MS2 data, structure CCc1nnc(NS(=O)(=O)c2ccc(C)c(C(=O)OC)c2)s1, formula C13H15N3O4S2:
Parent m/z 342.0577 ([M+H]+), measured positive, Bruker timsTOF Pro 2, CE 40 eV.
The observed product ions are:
mz_array: [310.032,218.075,202.034,189.061,163.032,160.022,149.060,134.037,129.036,121.065,117.034,106.042,105.034,104.050,91.055,89.039]
intensity_array: [0.11,0.15,0.04,0.08,0.09,0.07,1.00,0.31,0.09,0.08,0.18,0.07,0.04,0.04,0.14,0.10]
ion: ["C12H12N3O3S2+",null,null,null,null,null,"C9H9O2+",null,"C6H9OS+","C8H9O+","C8H5O+",null,"C7H5O+",null,"C7H7+","C7H5+"]
Ion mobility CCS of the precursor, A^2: 244.9
